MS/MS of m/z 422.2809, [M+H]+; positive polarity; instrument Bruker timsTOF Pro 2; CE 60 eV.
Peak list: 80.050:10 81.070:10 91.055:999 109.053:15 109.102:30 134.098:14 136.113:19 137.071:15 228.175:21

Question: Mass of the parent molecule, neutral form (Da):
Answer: 421.2729
Question: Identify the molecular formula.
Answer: C26H35N3O2
Question: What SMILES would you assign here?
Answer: c1ccc(CN2CC3CCCCC(NCc4ccnc(OC5CCOC5)c4)C3C2)cc1
Question: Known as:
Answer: 2-benzyl-N-{[2-(oxolan-3-yloxy)pyridin-4-yl]methyl}-decahydrocyclohepta[c]pyrrol-4-amine
